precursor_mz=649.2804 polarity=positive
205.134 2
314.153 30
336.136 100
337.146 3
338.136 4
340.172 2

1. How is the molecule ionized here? [2M+Na]+
2. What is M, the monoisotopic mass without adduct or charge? 313.1460
3. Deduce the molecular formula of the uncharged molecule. C14H23N3O3S
4. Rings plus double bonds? 5
5. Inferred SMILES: CCS(=O)(=O)NC1CCCN(Cc2ccn(C)c(=O)c2)C1
6. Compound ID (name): N-{1-[(1-methyl-2-oxo-1,2-dihydropyridin-4-yl)methyl]piperidin-3-yl}ethane-1-sulfonamide
7. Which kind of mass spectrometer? Bruker timsTOF Pro 2
8. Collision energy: 40 eV
9. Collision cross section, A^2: 241.9
